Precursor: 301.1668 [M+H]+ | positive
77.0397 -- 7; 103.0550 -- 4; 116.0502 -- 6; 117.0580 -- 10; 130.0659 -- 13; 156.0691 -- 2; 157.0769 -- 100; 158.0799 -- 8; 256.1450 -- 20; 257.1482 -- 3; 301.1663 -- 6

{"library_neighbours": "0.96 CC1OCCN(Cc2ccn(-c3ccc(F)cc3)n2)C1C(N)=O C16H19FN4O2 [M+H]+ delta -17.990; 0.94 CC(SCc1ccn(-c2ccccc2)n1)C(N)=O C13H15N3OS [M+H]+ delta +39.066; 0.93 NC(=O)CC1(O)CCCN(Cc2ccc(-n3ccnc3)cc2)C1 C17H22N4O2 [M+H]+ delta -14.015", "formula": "C16H20N4O2", "fragments": "256.1450 C15H18N3O+; 157.0769 C10H9N2+; 77.0397 C6H5+", "neutral_losses": "CH3NO (formamide (or NH3 + CO)) to 256.1450", "diagnostic_ions": "77.0397 = phenyl", "smiles": "O1CCN(Cc2ccn(-c3ccccc3)n2)C(C(N)=O)C1C", "instrument": "Bruker timsTOF Pro 2", "collision_energy": "20/40/60 eV combined"}
